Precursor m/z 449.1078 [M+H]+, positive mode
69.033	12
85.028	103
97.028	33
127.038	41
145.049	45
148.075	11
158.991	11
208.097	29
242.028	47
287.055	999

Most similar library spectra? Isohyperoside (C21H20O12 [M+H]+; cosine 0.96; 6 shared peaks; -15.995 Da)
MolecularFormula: C21H20O11
Mass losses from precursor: C6H10O5 (an anhydrohexose) to 287.055
Is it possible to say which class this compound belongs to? Flavonoids / Flavonoid glycosides
NP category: Shikimates and Phenylpropanoids > Flavonoids > Flavonols
What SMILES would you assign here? O=c1c(OC2OC(CO)C(O)C(O)C2O)c(-c2ccc(O)cc2)oc2cc(O)cc(O)c12
Name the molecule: Astragalin
What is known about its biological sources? Camellia sinensis, Phaseolus vulgaris and 535 more
Instrument: Orbitrap ID-X
Which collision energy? NCE 20
